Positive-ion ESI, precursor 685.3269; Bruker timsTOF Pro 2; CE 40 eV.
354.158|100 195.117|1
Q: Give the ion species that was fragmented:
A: [2M+Na]+
Q: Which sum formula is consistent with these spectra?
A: C21H21N3O
Q: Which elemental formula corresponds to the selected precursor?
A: C42H42N6NaO2+
Q: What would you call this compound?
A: N-[(3,4-dimethylphenyl)(phenyl)methyl]-5-methylpyrazine-2-carboxamide
Q: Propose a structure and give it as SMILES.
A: Cc1cnc(C(=O)NC(c2ccccc2)c2ccc(C)c(C)c2)cn1
